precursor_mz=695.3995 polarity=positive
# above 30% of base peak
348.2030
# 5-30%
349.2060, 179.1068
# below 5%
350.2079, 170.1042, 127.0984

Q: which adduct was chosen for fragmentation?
[2M+H]+
Neutral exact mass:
347.1957
Give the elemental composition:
C17H25N5O3
Molecular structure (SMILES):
CCOc1ccc(C(C)NC(=O)NC(C)c2nncn2C)cc1OC
Instrument:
Bruker timsTOF Pro 2
Energy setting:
20 eV
Collision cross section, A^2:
252.7
